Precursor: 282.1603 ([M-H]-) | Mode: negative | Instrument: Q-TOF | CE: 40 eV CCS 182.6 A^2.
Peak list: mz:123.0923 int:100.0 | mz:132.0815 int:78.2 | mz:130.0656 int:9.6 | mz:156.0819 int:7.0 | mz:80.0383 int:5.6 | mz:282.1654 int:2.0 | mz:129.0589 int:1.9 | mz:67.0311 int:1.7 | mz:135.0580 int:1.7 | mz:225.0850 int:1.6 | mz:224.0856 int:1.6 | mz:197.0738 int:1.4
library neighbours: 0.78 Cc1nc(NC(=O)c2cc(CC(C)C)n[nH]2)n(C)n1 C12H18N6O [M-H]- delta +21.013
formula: C17H21N3O
fragments: 132.0815 C9H10N-; 130.0656 C9H8N-; 123.0923 C7H11N2-; 80.0383 C4H4N2-
rdbe: 9
name: N-(2,3-dihydro-1H-inden-5-yl)-1-(2-methylpropyl)-1H-pyrazole-4-carboxamide
smiles: CC(C)Cn1cc(C(=O)Nc2ccc3c(c2)CCC3)cn1
